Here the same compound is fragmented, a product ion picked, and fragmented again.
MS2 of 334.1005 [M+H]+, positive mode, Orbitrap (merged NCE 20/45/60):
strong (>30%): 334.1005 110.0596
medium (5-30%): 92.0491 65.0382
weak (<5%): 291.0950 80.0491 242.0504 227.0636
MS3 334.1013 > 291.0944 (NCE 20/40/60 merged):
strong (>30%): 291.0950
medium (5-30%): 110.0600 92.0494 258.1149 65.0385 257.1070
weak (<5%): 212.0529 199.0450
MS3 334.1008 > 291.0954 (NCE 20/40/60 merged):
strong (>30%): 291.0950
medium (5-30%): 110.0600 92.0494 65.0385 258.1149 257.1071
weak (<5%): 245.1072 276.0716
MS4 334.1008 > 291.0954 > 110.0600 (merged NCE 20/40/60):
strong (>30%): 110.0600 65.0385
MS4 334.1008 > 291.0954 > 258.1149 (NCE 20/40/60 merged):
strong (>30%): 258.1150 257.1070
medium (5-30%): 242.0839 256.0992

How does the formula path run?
C19H16N3OS+ -(CHNO)-> C18H15N2S+ -(HS)-> C18H14N2+
- So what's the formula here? C19H15N3OS
- Chemotaxonomic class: Organoheterocyclic compounds > Thienopyrimidines
- What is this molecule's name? 7-(4-METHYLPHENYL)-3-[(PYRIDIN-2-YL)METHYL]-3H,4H-THIENO[3,2-D]PYRIMIDIN-4-ONE
- Annotated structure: Cc1ccc(-c2csc3c(=O)n(Cc4ccccn4)cnc23)cc1
